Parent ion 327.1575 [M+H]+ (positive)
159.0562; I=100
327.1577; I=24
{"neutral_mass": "326.1491", "candidate_formulas": "C16H18N6O2 (+3.4 ppm), C11H24FN4O4P (-5.2 ppm), C15H22N2O6 (+7.5 ppm); 44 CHNOPSFCl formulas within 10 ppm", "formula": "C16H18N6O2", "fragments": "159.0562 C9H7N2O+", "groups": "amide; methoxy; benzene ring; pyrrolidine; imidazole", "smiles": "COC1CC(c2ncn[nH]2)N(C(=O)c2ccc3c(c2)ncn3C)C1", "instrument": "Bruker timsTOF Pro 2", "collision_energy": "20 eV", "ccs": "176.7"}
